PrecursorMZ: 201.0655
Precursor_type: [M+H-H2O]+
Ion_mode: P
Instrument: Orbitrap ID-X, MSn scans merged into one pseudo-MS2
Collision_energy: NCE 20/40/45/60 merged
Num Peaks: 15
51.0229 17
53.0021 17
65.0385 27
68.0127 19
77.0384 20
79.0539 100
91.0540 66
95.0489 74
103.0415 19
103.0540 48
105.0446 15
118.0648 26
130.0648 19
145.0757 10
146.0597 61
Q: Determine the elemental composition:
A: C11H10N2O3
Q: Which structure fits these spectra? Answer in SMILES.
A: Cc1ccc(-n2[nH]c(C(=O)O)cc2=O)cc1
